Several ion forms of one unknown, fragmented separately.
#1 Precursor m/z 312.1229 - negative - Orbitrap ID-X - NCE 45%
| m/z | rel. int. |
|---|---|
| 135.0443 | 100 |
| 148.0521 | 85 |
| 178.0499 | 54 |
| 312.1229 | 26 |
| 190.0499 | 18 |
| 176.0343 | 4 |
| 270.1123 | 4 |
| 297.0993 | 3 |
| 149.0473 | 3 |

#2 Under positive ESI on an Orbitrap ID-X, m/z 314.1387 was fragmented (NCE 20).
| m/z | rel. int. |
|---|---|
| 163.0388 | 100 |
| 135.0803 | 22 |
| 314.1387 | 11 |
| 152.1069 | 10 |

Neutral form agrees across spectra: 313.1302 from 312.1229 as [M-H]-, 313.1314 from 314.1387 as [M+H]+.
1. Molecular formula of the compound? C18H19NO4
2. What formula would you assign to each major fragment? from the [M+H]+ precursor, 163.0388 C9H7O3+; 152.1069 C9H14NO+; 135.0803 C9H11O+
3. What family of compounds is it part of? Benzenoids > Phenols
4. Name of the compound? N-Caffeoyl O-methyltyramine
5. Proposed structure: COc1ccc(CCNC(=O)C=Cc2ccc(O)c(O)c2)cc1
